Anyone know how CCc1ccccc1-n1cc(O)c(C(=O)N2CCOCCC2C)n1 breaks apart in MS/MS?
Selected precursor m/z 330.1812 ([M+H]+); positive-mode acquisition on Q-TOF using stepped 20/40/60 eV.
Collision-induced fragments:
strong (>30%): 215.082 330.182
medium (5-30%): 116.107 117.058 118.065 119.073 130.065 132.081 258.124 276.134
weak (<5%): 105.070 115.055 214.098
